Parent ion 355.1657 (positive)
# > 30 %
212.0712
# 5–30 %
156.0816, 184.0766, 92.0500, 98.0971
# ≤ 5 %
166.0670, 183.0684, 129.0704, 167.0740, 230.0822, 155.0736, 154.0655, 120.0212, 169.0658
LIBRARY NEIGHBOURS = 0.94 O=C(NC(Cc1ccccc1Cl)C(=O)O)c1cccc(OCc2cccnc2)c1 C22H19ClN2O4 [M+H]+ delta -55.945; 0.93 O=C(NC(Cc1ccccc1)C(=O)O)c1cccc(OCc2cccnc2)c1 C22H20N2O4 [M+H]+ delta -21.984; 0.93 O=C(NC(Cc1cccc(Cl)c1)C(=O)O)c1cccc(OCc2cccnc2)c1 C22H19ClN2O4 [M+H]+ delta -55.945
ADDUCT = [M+H]+
NEUTRAL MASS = 354.1580
FORMULA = C20H22N2O4
FRAGMENTS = 212.0712 C13H10NO2+; 184.0766 C12H10NO+; 156.0816 C11H10N+; 98.0971 C6H12N+; 92.0500 C6H6N+
SMILES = O=C(NC1(C(=O)O)CCCCC1)c1cccc(OCc2cccnc2)c1
INSTRUMENT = Bruker timsTOF Pro 2
COLLISION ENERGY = 40 eV
CCS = 178.7
